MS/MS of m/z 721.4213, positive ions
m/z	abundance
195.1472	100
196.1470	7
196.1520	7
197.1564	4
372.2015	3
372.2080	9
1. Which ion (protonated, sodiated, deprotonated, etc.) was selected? [2M+Na]+
2. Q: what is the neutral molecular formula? C19H28FN3O2
3. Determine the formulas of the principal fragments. 195.1472 C9H20N2NaO+
4. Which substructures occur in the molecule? tertiary amine, urea, benzene ring, aryl fluoride
5. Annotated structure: CN(C)CCN(CC1CCCO1)C(=O)NC1CCc2c(F)cccc21
6. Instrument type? Bruker timsTOF Pro 2
7. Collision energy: 60 eV
8. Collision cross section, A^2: 267.6
